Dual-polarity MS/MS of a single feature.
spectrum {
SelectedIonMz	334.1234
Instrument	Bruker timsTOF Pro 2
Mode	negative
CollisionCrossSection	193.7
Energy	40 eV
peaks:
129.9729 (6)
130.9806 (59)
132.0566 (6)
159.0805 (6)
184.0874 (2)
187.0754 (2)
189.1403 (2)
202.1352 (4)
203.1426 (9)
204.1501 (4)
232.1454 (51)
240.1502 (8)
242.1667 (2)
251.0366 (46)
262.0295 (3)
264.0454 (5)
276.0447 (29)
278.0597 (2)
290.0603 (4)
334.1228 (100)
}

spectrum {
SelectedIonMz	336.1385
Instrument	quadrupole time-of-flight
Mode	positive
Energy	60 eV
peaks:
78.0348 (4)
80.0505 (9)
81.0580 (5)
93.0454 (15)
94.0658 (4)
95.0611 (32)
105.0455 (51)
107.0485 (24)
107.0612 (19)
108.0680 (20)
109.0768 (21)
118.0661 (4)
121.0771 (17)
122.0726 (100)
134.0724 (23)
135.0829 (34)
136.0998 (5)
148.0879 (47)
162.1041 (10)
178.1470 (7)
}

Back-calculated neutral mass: 335.1307 from 334.1234 as [M-H]-, 335.1312 from 336.1385 as [M+H]+.
{"formula": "C16H21N3O3S", "fragments": "from the [M-H]- precursor, 276.0447 C12H10N3O3S-; 264.0454 C11H10N3O3S-; 251.0366 C10H9N3O3S-; 132.0566 C7H6N3-; 130.9806 C4H3O3S-", "smiles": "Cc1cc(NS(=O)(=O)c2ccoc2)cnc1N1CCCCC1C"}
